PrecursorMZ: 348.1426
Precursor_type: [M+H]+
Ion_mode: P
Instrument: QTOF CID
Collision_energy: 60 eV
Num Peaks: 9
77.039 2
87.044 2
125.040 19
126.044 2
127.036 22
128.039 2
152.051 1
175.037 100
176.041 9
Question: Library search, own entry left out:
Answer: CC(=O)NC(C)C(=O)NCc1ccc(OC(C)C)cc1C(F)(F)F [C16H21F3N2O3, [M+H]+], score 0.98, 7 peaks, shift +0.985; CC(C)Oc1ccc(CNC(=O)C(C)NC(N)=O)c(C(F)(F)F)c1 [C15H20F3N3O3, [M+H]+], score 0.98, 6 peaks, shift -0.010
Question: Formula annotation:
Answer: C16H20F3NO4
Question: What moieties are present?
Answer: amide, benzene ring, trifluoromethyl
Question: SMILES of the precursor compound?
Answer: CC(C)Oc1ccc(CNC(=O)C2COCCO2)c(C(F)(F)F)c1
